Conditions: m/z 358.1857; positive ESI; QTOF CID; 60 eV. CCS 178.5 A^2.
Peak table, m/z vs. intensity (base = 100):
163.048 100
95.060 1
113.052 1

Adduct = [M+H]+
Formula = C16H22F3N5O
Fragments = 163.048 C6H6F3N2+
Smiles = CN(Cc1nccn1CC(F)(F)F)CC1CCOC1c1cnn(C)c1
